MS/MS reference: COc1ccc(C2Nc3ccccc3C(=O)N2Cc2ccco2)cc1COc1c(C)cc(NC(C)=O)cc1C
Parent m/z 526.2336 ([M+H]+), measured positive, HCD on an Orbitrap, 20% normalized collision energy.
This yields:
Big peaks (> 30 %): [347.1386 [C21H19N2O3+]	348.1467 [C21H20N2O3+]	526.2333 [C31H32N3O5+]]
Mid-size peaks (5–30 %): [81.0330 [C5H5O+]	251.0938 [C16H13NO2+]	267.1126 [C16H15N2O2+]	268.1207 [C16H16N2O2+]	429.1811 [C26H25N2O4+]]
